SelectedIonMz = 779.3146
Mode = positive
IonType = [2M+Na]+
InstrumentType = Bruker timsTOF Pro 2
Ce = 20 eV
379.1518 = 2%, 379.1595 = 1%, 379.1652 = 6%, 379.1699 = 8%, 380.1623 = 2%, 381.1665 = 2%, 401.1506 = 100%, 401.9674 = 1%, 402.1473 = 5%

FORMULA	C19H26N2O4S
FRAGMENTS	401.1506 C19H26N2NaO4S+
